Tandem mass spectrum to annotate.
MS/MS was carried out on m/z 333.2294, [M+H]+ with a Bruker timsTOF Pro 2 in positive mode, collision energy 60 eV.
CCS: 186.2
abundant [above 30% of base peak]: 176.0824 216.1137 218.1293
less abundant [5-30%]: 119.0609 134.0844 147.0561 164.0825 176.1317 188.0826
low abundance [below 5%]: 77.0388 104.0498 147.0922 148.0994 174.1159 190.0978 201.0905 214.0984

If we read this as [M+H]+, the neutral should be 333.2294 - 1.0073 = 332.2221 Da.
Got 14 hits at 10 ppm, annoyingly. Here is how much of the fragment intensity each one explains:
C18H28N4O2 +2.7 ppm, 98%
C13H29ClN8 +5.3 ppm, 87%
C11H25FN10O +7.3 ppm, 55%
On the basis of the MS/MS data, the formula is C18H28N4O2 (+2.7 ppm; 7 rings and double bonds).
Taking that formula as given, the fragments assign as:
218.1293 C12H16N3O+, loss of C6H13NO
216.1137 C12H14N3O+, loss of C6H15NO
176.1317 C11H16N2+, loss of C7H13N2O2
176.0824 C9H10N3O+, loss of C9H19NO
164.0825 C8H10N3O+, loss of C10H19NO
147.0561 C8H7N2O+, loss of C10H22N2O
119.0609 C7H7N2+, loss of C11H22N2O2
Fragment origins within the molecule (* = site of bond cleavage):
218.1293 *C(=O)NCc1cc(C)nc(N2CCCC2)c1
216.1137 *C(=O)NCc1cc(C)nc(N2CCCC2)c1
176.1317 *Cc1cc(C)nc(N2CCCC2)c1
147.0561 *C(=O)NCc1cc(*)nc(C)c1
Structure: Cc1cc(CNC(=O)N2CCCC2(C)CO)cc(N2CCCC2)n1 (C18H28N4O2).
